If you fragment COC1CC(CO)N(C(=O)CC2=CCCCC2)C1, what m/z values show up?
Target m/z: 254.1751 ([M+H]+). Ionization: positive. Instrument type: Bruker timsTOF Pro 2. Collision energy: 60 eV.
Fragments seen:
strong (>30%): 67.055 77.039 79.055 80.050 81.071 82.029 82.066 93.071 95.086
medium (5-30%): 70.029 91.055 100.040
